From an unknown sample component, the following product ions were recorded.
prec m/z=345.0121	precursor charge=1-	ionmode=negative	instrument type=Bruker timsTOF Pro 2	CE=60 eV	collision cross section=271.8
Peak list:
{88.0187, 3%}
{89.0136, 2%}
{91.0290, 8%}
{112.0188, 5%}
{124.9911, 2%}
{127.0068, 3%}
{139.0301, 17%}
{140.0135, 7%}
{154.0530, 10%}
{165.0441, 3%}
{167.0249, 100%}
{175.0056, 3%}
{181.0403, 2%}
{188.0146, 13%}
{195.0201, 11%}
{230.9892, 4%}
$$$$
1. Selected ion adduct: [M-H]-
2. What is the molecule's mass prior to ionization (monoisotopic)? 346.0190
3. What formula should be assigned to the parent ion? C13H11ClFN2O4S-
4. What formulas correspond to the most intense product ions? 91.0290 C5H3N2-
5. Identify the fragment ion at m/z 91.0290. C5H3N2-
6. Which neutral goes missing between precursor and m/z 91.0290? C8H8ClFO4S
7. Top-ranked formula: C13H12ClFN2O4S
8. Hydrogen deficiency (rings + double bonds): 8
9. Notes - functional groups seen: methoxy; aniline nitrogen; sulfonamide; benzene ring; pyridine; aryl fluoride; aryl chloride
10. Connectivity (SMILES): COc1cc(F)c(S(=O)(=O)Nc2ncccc2Cl)cc1OC
11. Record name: N-(3-chloropyridin-2-yl)-2-fluoro-4,5-dimethoxybenzene-1-sulfonamide
